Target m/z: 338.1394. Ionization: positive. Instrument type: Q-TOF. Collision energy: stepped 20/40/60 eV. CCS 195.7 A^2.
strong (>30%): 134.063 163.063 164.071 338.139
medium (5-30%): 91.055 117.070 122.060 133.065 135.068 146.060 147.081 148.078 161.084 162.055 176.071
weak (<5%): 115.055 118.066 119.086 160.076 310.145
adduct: [M+H]+
formula: C20H19NO4
groups: ester, lactam, benzene ring
smiles: O=C1CCc2cc(OC(=O)COc3ccc4c(c3)CCC4)ccc2N1
